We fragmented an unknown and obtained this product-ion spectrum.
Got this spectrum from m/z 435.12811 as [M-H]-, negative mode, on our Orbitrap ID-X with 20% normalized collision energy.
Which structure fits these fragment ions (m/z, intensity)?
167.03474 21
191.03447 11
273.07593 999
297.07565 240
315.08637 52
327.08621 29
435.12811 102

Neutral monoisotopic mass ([M-H]-): 435.12811 + 1.0073 = 436.1354 Da
The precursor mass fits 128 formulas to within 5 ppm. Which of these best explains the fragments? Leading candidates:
C14H21FN6O9 0.0 ppm, 100%
C22H25FO6S -0.5 ppm, 100%
C18H16N10O4 -0.5 ppm, 100%
C21H24O10 -3.6 ppm, 100%
Tie-break: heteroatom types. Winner C21H24O10 (-3.6 ppm, RDBE 10); runner-up C18H16N10O4 needs more element kinds.
Interpreting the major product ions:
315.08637 C17H15O6-, loss of C4H8O4
297.07565 C17H13O5-, loss of C4H10O5
273.07593 C15H13O5-, loss of an anhydrohexose (C6H10O5)
Matched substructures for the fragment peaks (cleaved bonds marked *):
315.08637 *C(O)C(*)Oc1cc(O)c(C(=O)CCc2ccc(O)cc2)c(O)c1
273.07593 *Oc1cc(O)c(C(=O)CCc2ccc(O)cc2)c(O)c1
Confirmed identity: Trilobatin, C21H24O10, c1(O)cc(OC2OC(CO)C(O)C(O)C2O)cc(O)c1C(=O)CCc1ccc(O)cc1
